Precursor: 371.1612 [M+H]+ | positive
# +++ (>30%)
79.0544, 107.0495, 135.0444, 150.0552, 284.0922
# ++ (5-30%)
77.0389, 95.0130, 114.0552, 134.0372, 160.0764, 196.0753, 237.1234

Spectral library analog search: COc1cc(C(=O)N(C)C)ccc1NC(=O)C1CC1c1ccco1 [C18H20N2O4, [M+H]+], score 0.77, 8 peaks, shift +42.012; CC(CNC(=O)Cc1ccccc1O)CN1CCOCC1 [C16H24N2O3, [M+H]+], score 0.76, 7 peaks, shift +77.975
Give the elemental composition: C20H22N2O5
Annotate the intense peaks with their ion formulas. 284.0922 C16H14NO4+; 135.0444 C8H7O2+; 107.0495 C7H7O+
Structure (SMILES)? COc1ccc(C(=O)N2CCOCC2)cc1NC(=O)C1CC1c1ccco1
Compound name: 2-(furan-2-yl)-N-[2-methoxy-5-(morpholine-4-carbonyl)phenyl]cyclopropane-1-carboxamide
Which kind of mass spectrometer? Bruker timsTOF Pro 2
Energy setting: 40 eV
CCS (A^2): 197.5
